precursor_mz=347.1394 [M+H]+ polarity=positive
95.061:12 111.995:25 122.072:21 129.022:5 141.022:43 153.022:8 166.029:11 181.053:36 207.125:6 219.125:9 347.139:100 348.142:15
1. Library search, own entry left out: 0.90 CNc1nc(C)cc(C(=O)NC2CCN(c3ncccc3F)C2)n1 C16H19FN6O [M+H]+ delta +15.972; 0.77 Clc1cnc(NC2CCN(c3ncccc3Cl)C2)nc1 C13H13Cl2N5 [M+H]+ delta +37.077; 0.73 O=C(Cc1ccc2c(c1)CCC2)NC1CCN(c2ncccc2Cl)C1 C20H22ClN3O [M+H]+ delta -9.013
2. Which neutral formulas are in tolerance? C9H18F4N8S (+2.9 ppm), C16H19ClN6O (+3.6 ppm), C18H28Cl2S (+9.4 ppm), C10H24Cl2N6O3 (+9.9 ppm); 78 CHNOPSFCl formulas within 10 ppm
3. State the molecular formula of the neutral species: C16H19ClN6O
4. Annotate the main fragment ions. 219.125 C11H15N4O+, 207.125 C10H15N4O+, 181.053 C9H10ClN2+, 153.022 C7H6ClN2+, 141.022 C6H6ClN2+, 122.072 C6H8N3+, 111.995 C5H3ClN+, 95.061 C5H7N2+
5. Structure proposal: Clc1cccnc1N1CCC(NC(=O)c2cc(C)nc(NC)n2)C1
6. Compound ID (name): N-[1-(3-chloropyridin-2-yl)pyrrolidin-3-yl]-6-methyl-2-(methylamino)pyrimidine-4-carboxamide
7. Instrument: Bruker timsTOF Pro 2
8. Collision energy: stepped 20/40/60 eV
9. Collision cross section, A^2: 184.2
